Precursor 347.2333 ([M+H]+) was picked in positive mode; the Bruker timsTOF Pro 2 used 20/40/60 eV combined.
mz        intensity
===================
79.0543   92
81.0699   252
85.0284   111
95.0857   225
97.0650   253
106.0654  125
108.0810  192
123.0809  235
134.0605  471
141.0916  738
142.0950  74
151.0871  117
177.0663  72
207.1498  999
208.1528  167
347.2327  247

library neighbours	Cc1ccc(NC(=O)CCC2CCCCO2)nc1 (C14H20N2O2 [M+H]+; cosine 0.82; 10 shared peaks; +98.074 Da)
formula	C20H30N2O3
precursor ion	C20H31N2O3+
fragments	207.1498 C12H19N2O+; 141.0916 C8H13O2+; 134.0605 C8H8NO+; 97.0650 C6H9O+; 81.0699 C6H9+
smiles	c1(NC(=O)CCC2CCCCO2)ccc(C(=O)NC(C)CC)cc1C
